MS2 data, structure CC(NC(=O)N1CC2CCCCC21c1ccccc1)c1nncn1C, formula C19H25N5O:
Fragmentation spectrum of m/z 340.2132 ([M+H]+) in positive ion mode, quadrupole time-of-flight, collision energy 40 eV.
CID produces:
> 84.056 | 96.6%
> 91.054 | 4.5%
> 110.072 | 100.0%
> 127.098 | 8.9%
> 129.071 | 5.1%
> 153.077 | 86.3%
CCS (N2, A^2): 178.5
